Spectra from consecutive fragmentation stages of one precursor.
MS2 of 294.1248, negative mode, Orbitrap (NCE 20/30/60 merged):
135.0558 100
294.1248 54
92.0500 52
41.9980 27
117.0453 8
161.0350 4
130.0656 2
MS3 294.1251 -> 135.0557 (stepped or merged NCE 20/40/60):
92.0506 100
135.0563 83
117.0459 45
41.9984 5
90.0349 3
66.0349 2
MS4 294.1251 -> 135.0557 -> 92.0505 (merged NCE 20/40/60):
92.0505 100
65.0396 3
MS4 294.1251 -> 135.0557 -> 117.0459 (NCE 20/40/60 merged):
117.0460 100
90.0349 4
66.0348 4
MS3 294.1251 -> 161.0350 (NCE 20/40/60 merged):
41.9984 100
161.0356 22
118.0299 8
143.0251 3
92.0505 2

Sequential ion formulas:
C17H16N3O2- -(C10H9NO)-> C7H7N2O- -(CHNO)-> C6H6N-
C17H16N3O2- -(C10H9NO)-> C7H7N2O- -(H2O)-> C7H5N2-
C17H16N3O2- -(C9H11N)-> C8H5N2O2-
ADDUCT	[M-H]-
FORMULA	C17H17N3O2
SMILES	O=C(Nc1ccc(C(N)=O)cc1)N1CCc2ccccc2C1
